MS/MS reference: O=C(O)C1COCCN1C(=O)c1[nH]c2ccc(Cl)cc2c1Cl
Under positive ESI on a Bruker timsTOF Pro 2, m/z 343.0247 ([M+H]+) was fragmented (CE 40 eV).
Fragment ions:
         m/z      rel_int
    211.9668        100.0
    183.9719         48.4
    156.9610         12.2
     86.0606          5.8
